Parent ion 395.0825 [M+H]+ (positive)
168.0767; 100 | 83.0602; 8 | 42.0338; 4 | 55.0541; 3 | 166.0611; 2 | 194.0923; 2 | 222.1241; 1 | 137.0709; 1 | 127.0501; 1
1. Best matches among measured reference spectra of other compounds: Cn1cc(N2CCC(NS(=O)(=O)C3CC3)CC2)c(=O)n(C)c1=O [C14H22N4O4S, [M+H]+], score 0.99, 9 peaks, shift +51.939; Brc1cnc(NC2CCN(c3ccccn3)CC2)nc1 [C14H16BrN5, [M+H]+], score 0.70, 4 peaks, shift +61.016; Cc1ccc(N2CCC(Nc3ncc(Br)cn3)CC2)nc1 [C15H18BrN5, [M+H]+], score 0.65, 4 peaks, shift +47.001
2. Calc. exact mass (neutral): 394.0753
3. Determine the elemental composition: C15H19BrN6O2
4. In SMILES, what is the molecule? Cn1cc(N2CCC(Nc3ncc(Br)cn3)CC2)c(=O)n(C)c1=O
5. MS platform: Orbitrap ID-X
6. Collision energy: NCE 60
